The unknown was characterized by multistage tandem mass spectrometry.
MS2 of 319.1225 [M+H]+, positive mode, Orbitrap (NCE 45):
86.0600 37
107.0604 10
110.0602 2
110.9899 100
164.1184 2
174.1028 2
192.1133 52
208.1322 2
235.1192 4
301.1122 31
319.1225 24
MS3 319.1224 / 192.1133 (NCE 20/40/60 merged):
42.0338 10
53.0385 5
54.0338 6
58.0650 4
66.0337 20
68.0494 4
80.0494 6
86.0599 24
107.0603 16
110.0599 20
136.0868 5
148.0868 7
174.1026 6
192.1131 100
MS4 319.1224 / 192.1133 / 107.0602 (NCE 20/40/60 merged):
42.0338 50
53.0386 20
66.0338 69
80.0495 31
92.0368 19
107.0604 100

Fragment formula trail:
C15H19N4O2S+, minus C5H5NOS gives C10H14N3O+, minus C4H7NO gives C6H7N2+
1. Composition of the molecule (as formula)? C15H18N4O2S
2. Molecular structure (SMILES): Cc1cc(N2CCOCC2)nc(CNC(=O)c2cccs2)n1
